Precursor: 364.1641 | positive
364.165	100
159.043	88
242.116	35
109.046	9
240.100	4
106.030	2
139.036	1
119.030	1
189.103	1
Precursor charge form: [M+H]+. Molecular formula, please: C19H20F3N3O. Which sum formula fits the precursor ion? C19H21F3N3O+. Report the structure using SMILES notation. c1(C(F)(F)F)cccc(CN2CCC(NC(=O)c3ccncc3)CC2)c1. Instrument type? Bruker timsTOF Pro 2. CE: stepped 20/40/60 eV. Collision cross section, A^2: 183.9.
